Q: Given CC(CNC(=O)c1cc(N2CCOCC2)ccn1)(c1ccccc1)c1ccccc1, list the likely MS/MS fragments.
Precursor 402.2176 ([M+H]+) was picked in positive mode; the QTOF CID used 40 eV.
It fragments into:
91.055 999
163.087 930
117.071 782
164.095 557
402.219 526
195.118 458
208.109 432
167.086 183
Collision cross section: 200.8
